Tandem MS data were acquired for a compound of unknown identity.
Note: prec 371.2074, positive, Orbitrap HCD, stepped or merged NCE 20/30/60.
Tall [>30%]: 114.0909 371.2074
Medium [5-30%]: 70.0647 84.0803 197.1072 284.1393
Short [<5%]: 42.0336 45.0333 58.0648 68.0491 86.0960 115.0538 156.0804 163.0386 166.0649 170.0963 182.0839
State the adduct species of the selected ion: [M+H]+
What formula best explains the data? C20H26N4O3
Inferred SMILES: Cn1cc(C2CN(C(=O)OCCN3CCOCC3)Cc3ccccc32)cn1
